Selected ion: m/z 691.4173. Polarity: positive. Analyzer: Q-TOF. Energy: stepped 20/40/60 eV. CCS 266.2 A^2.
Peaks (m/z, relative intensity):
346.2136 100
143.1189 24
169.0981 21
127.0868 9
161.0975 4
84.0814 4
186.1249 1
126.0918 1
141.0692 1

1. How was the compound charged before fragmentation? [2M+H]+
2. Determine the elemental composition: C19H27N3O3
3. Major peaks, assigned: 346.2136 C19H28N3O3+; 169.0981 C8H13N2O2+; 161.0975 C11H13O+; 143.1189 C7H15N2O+; 127.0868 C6H11N2O+
4. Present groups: amide, methoxy, urea, benzene ring, piperidine
5. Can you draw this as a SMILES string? COc1cccc(C2CC(NC(=O)N3CCC(NC(C)=O)CC3)C2)c1
